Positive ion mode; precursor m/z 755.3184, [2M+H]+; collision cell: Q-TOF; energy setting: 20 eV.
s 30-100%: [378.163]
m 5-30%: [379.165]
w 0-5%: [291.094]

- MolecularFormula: C19H21F2N3O3
- In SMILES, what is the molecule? CCN(Cc1ccccc1NC(=O)c1ccnc(OCC(F)F)c1)C(C)=O
